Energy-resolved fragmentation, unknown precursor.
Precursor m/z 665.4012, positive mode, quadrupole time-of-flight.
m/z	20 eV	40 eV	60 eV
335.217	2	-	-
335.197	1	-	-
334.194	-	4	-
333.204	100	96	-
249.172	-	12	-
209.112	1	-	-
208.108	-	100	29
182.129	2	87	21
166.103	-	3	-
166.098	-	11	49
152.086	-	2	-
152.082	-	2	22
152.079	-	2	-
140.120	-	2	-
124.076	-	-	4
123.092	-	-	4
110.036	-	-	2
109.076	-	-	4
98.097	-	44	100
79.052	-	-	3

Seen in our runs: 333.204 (C16H25N6O2+) tops the low-energy scan, 98.097 (C6H12N+) tops the high-energy scan.
{"adduct": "[2M+H]+", "fragments": "333.204 C16H25N6O2+; 249.172 C13H21N4O+; 208.108 C10H14N3O2+; 182.129 C9H16N3O+; 166.098 C8H12N3O+; 152.082 C7H10N3O+; 98.097 C6H12N+", "formula": "C16H24N6O2", "name": "2-(5-methyl-1,2,4-oxadiazol-3-yl)-N-(1-propyl-1H-pyrazol-4-yl)azepane-1-carboxamide", "smiles": "CCCn1cc(NC(=O)N2CCCCCC2c2noc(C)n2)cn1"}
